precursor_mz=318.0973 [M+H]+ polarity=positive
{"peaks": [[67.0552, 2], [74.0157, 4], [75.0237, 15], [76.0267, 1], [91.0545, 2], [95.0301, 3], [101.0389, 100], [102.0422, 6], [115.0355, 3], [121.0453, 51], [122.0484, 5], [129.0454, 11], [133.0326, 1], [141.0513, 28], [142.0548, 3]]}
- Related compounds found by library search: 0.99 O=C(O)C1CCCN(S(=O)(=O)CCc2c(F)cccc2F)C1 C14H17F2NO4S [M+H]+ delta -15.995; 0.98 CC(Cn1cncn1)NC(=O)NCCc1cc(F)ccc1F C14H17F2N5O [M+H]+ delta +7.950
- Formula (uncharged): C14H17F2NO3S
- State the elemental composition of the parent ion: C14H18F2NO3S+
- What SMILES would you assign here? CC(C(=O)NC1CCS(=O)(=O)CC1)c1c(F)cccc1F
- Instrument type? Bruker timsTOF Pro 2
- CE: 60 eV
- CCS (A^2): 166.9
